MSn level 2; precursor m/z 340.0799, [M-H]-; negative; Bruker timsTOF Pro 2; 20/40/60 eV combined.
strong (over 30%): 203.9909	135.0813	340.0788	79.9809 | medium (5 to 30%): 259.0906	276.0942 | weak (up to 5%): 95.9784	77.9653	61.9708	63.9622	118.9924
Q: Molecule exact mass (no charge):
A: 341.0868
Q: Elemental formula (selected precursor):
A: C14H18N3O3S2-
Q: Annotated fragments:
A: 203.9909 C5H6N3O2S2-, 135.0813 C9H11O-, 79.9809 H2NO2S-
Q: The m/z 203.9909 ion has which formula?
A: C5H6N3O2S2-
Q: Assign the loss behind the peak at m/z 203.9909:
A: C9H12O
Q: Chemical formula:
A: C14H19N3O3S2
Q: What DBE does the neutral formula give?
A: 7
Q: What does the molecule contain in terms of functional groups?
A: sulfonamide, benzene ring, thiazole
Q: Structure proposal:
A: CC(C)c1ccccc1OCCNc1ncc(S(N)(=O)=O)s1
